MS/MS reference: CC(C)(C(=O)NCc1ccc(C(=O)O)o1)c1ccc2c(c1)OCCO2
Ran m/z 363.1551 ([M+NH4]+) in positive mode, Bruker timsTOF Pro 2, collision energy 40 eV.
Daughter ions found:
243.0662 23
192.0668 26 C10H10NO3+
177.0919 999 C11H13O2+
175.0758 166 C11H11O2+
149.0611 67 C9H9O2+
137.0607 26 C8H9O2+
125.0241 352 C6H5O3+
97.0294 30 C5H5O2+
79.0183 20 C5H3O+
